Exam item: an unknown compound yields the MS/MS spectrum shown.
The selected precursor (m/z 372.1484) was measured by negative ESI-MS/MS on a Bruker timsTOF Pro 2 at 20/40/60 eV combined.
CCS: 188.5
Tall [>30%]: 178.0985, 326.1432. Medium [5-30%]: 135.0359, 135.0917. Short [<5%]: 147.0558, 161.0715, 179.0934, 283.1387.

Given [M+HCOO]-, one obtains M = 372.1484 - 44.9982 = 327.1502 Da.
Of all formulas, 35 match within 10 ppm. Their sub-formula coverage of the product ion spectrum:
C14H19F2N5O2 -1.5 ppm, 100%
C17H18FN5O +2.0 ppm, 100%
C17H21N5S -4.8 ppm, 100%
C12H21N7O2S +7.5 ppm, 100%
Fragment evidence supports C17H18FN5O and C17H21N5S equally; accepted formula C17H18FN5O at +2.0 ppm with RDBE 11.
Fragments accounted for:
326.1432 C17H17FN5O-, loss of formic acid from the adduct (CH2O2)
178.0985 C9H12N3O-, loss of C9H7FN2O2
135.0917 C8H11N2-, loss of C10H8FN3O3
135.0359 C7H4FN2-, loss of C11H15N3O3
Likely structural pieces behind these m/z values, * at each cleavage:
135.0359 *N(*)c1ccc(F)cc1C#N
Taken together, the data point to Cc1c(C2CN(c3ccc(F)cc3C#N)CC2C(N)=O)cnn1C (C17H18FN5O).
